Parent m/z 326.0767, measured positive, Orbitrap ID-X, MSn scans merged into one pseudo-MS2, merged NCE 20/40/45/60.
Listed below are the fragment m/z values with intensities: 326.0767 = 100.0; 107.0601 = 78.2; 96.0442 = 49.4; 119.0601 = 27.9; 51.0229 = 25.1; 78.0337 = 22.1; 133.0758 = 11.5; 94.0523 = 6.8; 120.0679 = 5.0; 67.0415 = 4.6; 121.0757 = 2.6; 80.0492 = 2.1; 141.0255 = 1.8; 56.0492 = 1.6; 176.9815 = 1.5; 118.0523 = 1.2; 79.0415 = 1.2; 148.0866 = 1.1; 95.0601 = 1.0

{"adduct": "[M+H]+", "neutral_mass": "325.0697", "precursor_ion": "C14H14F2N3O2S+", "fragments": "133.0758 C8H9N2+, 120.0679 C7H8N2+, 119.0601 C7H7N2+, 107.0601 C6H7N2+, 94.0523 C5H6N2+, 78.0337 C5H4N+", "formula": "C14H13F2N3O2S", "rdbe": "9", "groups": "sulfonamide, benzene ring, pyridine, aryl fluoride", "smiles": "O=S(=O)(NC1CN(c2ccccn2)C1)c1cc(F)cc(F)c1"}
